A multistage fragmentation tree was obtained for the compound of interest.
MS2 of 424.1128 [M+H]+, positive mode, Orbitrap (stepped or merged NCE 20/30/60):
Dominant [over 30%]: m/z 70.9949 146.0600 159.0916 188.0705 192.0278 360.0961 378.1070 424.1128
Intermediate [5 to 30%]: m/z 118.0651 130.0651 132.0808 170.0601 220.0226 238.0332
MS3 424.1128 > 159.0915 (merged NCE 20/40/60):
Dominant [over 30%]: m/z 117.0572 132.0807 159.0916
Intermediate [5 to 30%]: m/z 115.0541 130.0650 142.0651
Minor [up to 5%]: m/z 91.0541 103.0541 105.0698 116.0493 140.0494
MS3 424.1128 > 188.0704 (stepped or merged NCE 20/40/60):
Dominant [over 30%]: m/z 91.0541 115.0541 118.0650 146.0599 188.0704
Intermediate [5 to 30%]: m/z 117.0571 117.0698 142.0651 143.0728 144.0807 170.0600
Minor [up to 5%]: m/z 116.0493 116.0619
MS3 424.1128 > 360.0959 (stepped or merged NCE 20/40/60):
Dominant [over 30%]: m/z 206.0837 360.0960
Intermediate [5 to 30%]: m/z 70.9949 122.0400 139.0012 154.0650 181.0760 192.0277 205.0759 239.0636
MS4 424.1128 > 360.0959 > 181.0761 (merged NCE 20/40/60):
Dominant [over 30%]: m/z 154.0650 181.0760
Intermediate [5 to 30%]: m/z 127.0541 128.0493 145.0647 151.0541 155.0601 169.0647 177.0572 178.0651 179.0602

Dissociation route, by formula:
C22H19FN3O3S+ -(C12H8FNO3S)-> C10H11N2+
C22H19FN3O3S+ -(C11H9FN2OS)-> C11H10NO2+
C22H19FN3O3S+ -(CH4O3)-> C21H15FN3S+ -(C9H6FNS)-> C12H9N2+
Question: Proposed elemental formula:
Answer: C22H18FN3O3S
Question: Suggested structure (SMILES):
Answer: c1(-c2nc(CC(=O)NC(Cc3c[nH]c4ccccc34)C(=O)O)cs2)ccc(F)cc1
